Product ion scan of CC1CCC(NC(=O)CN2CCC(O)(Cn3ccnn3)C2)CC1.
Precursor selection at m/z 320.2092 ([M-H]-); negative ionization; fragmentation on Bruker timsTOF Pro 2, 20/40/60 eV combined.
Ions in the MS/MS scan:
less abundant | 82.0300 320.2094
abundant | 68.0257 154.1246 237.1620
